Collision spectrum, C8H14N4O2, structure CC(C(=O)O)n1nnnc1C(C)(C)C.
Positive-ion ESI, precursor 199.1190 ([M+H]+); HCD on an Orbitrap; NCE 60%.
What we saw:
strong (30-100%) at m/z 55.0176 [C3H3O+],57.0696 [C4H9+].
medium (5-30%) at m/z 41.0384 [C3H5+],44.0493,45.0333 [C2H5O+],71.0348 [CH3N4+],72.0440,73.0280 [C3H5O2+],127.0975 [C5H11N4+].
weak (0-5%) at m/z 43.0177 [C2H3O+].
